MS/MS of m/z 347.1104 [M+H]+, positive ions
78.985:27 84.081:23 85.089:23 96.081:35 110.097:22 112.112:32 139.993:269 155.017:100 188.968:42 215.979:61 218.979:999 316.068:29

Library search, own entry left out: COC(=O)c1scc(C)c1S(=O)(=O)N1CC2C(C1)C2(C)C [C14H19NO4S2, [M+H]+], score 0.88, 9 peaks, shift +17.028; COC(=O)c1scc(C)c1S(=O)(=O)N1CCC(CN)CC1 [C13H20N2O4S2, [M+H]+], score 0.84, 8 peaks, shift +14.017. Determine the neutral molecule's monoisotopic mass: 346.1021. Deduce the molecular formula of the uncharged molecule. C14H22N2O4S2. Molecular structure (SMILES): CNCC1CCN(S(=O)(=O)c2c(C)csc2C(=O)OC)CC1. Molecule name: methyl 4-methyl-3-({4-[(methylamino)methyl]piperidin-1-yl}sulfonyl)thiophene-2-carboxylate. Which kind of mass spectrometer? Bruker timsTOF Pro 2. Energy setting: 40 eV. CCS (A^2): 171.4.
